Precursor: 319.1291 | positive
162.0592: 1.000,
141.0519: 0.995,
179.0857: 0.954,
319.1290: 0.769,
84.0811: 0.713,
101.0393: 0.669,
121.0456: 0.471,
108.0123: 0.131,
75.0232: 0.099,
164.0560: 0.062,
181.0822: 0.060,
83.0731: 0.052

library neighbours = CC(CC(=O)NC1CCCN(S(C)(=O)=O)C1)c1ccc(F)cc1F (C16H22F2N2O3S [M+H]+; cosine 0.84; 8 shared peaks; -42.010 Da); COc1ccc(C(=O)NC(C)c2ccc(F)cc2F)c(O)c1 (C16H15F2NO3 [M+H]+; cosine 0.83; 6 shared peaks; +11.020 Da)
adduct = [M+H]+
candidate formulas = C14H20F2N2O2S (+1.5 ppm), C11H21F3N2O3S (-2.1 ppm), C17H19FN2OS (+5.1 ppm); 58 CHNOPSFCl formulas within 10 ppm
formula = C14H20F2N2O2S
precursor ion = C14H21F2N2O2S+
smiles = c1(F)cc(F)cc(C(C)NCC2CCCN2S(C)(=O)=O)c1
instrument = Bruker timsTOF Pro 2
collision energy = stepped 20/40/60 eV
ccs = 168.7
